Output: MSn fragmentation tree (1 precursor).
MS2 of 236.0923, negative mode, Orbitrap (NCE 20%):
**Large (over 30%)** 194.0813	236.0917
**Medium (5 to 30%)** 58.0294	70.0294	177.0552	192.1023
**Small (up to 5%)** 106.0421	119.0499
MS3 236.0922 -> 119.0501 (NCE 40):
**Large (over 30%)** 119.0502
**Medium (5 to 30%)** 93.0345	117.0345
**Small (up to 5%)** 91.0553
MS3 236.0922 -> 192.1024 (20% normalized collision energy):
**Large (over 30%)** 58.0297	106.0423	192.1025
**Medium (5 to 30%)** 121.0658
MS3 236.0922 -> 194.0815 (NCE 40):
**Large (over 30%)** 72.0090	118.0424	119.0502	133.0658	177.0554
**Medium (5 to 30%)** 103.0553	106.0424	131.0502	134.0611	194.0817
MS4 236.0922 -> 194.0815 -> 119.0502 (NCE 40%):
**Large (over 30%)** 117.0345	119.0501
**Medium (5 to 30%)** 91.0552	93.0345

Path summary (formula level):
C12H14NO4- -(C4H7NO3)-> C8H7O-
C12H14NO4- -(CO2)-> C11H14NO2-
C12H14NO4- -(C2H2O)-> C10H12NO3- -(C2H5NO2)-> C8H7O-
ADDUCT	[M-H]-
FORMULA	C12H15NO4
NAME	2-acetamido-3-(4-methoxyphenyl)propanoic Acid
SMILES	COc1ccc(CC(NC(C)=O)C(=O)O)cc1
